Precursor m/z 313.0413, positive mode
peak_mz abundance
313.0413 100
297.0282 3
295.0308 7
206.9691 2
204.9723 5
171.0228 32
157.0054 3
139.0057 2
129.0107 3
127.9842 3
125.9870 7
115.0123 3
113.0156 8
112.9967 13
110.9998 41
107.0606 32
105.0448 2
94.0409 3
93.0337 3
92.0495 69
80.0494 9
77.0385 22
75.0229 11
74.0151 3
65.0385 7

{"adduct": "[M+H]+", "formula": "C13H13ClN2O3S", "fragments": "171.0228 C6H7N2O2S+; 110.9998 C6H4Cl+; 92.0495 C6H6N+", "diagnostic_ions": "77.0385 = phenyl", "name": "5-chloro-2-methoxy-N-[(pyridin-2-yl)methyl]benzene-1-sulfonamide", "smiles": "c1(OC)ccc(Cl)cc1S(=O)(=O)NCc1ccccn1", "instrument": "Bruker timsTOF Pro 2", "collision_energy": "20/40/60 eV combined", "ccs": "168.4"}
